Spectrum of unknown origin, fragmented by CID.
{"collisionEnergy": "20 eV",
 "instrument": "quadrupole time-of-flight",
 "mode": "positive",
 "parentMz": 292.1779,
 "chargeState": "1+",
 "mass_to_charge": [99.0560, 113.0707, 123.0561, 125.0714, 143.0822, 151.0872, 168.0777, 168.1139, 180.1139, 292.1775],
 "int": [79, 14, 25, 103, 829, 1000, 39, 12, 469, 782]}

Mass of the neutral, [M+H]+ basis: 292.1779 - 1.0073 = 291.1706 Da
We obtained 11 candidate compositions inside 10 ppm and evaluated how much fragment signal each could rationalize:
C11H22FN5O3 -0.2 ppm, 61%
C12H26N3O3P -1.9 ppm, 43%
C14H21N5O2 +3.8 ppm, 100%
C9H22ClN9 +6.7 ppm, 64%
C9H19F2N9 -8.7 ppm, 62%
m/z 99.0560 unexplained by C9H22ClN9; explained by C14H21N5O2 as C4H7N2O+.
Fragment-based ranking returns C14H21N5O2; error = +3.8 ppm, RDBE = 7.
Fragment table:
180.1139 C9H14N3O+, loss of C5H8N2O
168.0777 C7H10N3O2+, loss of C7H12N2
151.0872 C8H11N2O+, loss of C6H11N3O
125.0714 C6H9N2O+, loss of C8H13N3O
99.0560 C4H7N2O+, loss of C10H15N3O
Substructure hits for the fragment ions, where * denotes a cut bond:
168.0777 *C(=O)N1CC(N2CCNC2=O)C1
151.0872 *C(=O)c1c(C)nn(CC)c1C
125.0714 *CC(C*)N1CCNC1=O
99.0560 *C(*)N1CCNC1=O
Formula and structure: C14H21N5O2; CCn1nc(C)c(C(=O)N2CC(N3CCNC3=O)C2)c1C
Isomeric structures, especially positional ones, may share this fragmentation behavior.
